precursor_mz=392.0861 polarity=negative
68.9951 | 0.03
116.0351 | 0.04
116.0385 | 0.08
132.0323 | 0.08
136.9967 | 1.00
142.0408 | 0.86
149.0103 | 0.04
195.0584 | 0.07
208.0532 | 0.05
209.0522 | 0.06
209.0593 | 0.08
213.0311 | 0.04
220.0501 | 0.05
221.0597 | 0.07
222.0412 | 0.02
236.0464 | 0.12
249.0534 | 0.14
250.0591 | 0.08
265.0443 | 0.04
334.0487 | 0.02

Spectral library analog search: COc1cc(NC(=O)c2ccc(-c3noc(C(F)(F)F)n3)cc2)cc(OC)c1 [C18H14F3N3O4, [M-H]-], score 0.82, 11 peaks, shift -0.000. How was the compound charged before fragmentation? [M-H]-. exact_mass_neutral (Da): 393.0936. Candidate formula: C18H14F3N3O4. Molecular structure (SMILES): COc1ccc(NC(=O)c2ccc(-c3noc(C(F)(F)F)n3)cc2)c(OC)c1. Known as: N-(2,4-dimethoxyphenyl)-4-[5-(trifluoromethyl)-1,2,4-oxadiazol-3-yl]benzamide. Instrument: Bruker timsTOF Pro 2. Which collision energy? 60 eV. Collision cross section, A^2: 193.6.
